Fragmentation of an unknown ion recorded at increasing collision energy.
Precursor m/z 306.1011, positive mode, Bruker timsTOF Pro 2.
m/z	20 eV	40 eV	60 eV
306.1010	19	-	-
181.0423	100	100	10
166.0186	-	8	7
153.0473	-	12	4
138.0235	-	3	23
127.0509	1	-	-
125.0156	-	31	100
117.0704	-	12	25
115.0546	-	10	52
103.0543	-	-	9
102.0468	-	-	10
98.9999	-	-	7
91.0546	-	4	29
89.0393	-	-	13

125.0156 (C7H6Cl+) becomes the base peak at high energy, while 181.0423 (C10H10ClO+) holds that role at low energy.
ADDUCT	[M+H]+
FRAGMENTS	181.0423 C10H10ClO+; 153.0473 C9H10Cl+; 138.0235 C8H7Cl+; 125.0156 C7H6Cl+; 117.0704 C9H9+; 115.0546 C9H7+; 91.0546 C7H7+
FORMULA	C15H16ClN3O2
SMILES	Cc1cc(NC(=O)c2ccc(C(C)C)c(Cl)c2)nc(=O)[nH]1
NAME	3-chloro-N-(6-methyl-2-oxo-1,2-dihydropyrimidin-4-yl)-4-(propan-2-yl)benzamide
